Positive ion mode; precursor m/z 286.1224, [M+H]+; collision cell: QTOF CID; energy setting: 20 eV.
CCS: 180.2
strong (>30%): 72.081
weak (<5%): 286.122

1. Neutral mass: 285.1147
2. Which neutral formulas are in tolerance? C12H16F5NO (-0.3 ppm), C12H19N3O3S (+1.4 ppm), C13H12FN7 (+4.6 ppm), C10H16FN7S (-7.3 ppm), C13H20NO4P (+7.5 ppm); 29 CHNOPSFCl formulas within 10 ppm
3. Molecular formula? C12H19N3O3S
4. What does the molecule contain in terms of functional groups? amide, primary amine, sulfonamide, benzene ring
5. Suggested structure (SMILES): Cc1cc(NC(=O)C(N)C(C)C)cc(S(N)(=O)=O)c1
